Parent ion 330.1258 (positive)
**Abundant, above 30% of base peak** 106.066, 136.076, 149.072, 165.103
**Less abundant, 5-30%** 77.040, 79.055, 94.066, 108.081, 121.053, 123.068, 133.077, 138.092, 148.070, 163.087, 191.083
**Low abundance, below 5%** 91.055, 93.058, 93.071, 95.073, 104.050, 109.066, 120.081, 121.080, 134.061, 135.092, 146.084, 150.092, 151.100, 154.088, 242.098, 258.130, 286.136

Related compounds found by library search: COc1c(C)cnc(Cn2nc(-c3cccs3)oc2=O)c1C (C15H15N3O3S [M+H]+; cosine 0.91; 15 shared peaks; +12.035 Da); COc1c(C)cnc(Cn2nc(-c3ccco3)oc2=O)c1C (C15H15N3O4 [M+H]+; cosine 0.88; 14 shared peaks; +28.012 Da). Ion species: [M+H]+. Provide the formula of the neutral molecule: C17H16FN3O3. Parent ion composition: C17H17FN3O3+. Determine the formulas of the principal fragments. 286.136 C16H17FN3O+; 94.066 C6H8N+. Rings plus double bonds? 11. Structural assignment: COc1c(C)cnc(Cn2nc(-c3ccc(F)cc3)oc2=O)c1C. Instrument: Bruker timsTOF Pro 2. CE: 40 eV. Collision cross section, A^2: 177.8.
